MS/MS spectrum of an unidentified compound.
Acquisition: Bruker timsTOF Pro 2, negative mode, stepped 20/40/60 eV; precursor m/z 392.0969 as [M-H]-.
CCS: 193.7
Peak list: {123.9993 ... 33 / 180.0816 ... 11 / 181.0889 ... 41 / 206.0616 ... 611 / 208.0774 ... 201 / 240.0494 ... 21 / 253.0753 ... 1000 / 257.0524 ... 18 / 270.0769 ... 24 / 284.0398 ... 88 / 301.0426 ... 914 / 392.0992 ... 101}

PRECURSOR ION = C22H18NO4S-
FRAGMENTS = 301.0426 C15H11NO4S-, 253.0753 C15H11NO3-, 206.0616 C14H8NO-
FORMULA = C22H19NO4S
RDBE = 14
SMILES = O=C(O)c1cccc(C(=O)Nc2cccc(CS(=O)Cc3ccccc3)c2)c1
